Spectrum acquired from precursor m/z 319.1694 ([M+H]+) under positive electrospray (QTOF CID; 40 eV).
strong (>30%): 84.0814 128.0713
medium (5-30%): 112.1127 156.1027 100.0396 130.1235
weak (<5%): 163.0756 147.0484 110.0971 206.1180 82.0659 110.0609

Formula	C14H26N2O4S
Smiles	CCOC1CCN(C(=O)NCC2(CS(C)(=O)=O)CC2)CC1
